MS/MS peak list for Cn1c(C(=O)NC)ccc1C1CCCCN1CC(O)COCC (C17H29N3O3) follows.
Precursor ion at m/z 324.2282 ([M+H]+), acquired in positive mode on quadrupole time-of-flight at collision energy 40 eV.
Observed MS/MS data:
- >30%: 148.1128 [C10H14N+], 94.0658 [C6H8N+], 192.1025 [C11H14NO2+]
- 5-30%: 120.0810 [C8H10N+], 205.1348 [C12H17N2O+], 174.0918 [C11H12NO+], 203.1184 [C12H15N2O+], 134.0966 [C9H12N+]
CCS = 177.6
